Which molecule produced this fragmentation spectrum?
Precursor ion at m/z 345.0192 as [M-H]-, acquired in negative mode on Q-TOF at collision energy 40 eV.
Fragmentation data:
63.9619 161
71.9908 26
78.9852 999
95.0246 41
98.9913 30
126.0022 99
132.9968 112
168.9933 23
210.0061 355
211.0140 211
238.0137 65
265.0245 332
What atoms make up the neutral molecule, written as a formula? C13H12F2N2O3S2. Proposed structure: CS(=O)(=O)CCC(=O)Nc1nc(-c2ccc(F)c(F)c2)cs1. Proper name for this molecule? N-[4-(3,4-difluorophenyl)-1,3-thiazol-2-yl]-3-methanesulfonylpropanamide.
